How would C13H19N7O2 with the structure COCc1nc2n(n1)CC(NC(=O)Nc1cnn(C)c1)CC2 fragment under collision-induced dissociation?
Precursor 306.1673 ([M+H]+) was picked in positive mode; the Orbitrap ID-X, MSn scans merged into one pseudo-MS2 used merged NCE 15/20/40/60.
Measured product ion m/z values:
+++ [> 30 %]: m/z 274.1414 [C12H16N7O+], 134.0711 [C7H8N3+], 306.1677 [C13H20N7O2+]
++ [5–30 %]: m/z 257.1145 [C12H13N6O+], 243.0989 [C11H11N6O+], 195.0877 [C8H11N4O2+], 229.0960, 82.0286 [C4H4NO+]
+ [≤ 5 %]: m/z 230.1038, 189.0771 [C9H9N4O+], 259.1177, 93.0447 [C5H5N2+], 110.0712 [C5H8N3+], 80.0493 [C5H6N+], 206.1037 [C9H12N5O+], 152.0817 [C7H10N3O+]
